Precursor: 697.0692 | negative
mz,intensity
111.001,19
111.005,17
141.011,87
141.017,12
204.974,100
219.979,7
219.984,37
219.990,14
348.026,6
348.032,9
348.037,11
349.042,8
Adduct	[2M-H]-
Neutral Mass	349.0387
Formula	C13H16ClNO6S
Fragments	348.032 C13H15ClNO6S-, 219.984 C7H7ClNO3S-, 141.011 C7H6ClO-, 111.001 C6H4Cl-
Groups	carboxylic acid, methoxy, sulfonamide, benzene ring, aryl chloride
Name	2-(5-chloro-2-methoxybenzenesulfonamido)-2-(oxolan-3-yl)acetic acid
Smiles	COc1ccc(Cl)cc1S(=O)(=O)NC(C(=O)O)C1CCOC1
Instrument	Bruker timsTOF Pro 2
Collision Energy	60 eV
Ccs	240.7
